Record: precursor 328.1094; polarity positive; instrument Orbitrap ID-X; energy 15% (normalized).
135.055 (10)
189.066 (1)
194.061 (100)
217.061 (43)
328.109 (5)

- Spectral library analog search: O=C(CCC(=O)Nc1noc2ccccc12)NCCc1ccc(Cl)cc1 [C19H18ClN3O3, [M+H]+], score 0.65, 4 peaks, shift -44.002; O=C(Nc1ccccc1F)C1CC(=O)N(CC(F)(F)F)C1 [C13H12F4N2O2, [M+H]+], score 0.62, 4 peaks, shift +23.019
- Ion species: [M+H]+
- Theoretical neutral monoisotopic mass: 327.1019
- Formula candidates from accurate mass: C8H16F2N7O3P (+0.3 ppm), C17H14FN3O3 (+0.6 ppm), C19H18ClNO2 (-1.5 ppm), C11H20Cl2FN5O (-2.4 ppm), C11H15FN7O2P (+3.8 ppm); 31 CHNOPSFCl formulas within 5 ppm
- Empirical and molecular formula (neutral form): C17H14FN3O3
- Degrees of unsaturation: 12
- What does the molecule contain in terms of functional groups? amide; benzene ring; aryl fluoride
- Annotated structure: O=C(CCC(=O)Nc1noc2ccccc12)Nc1ccc(F)cc1
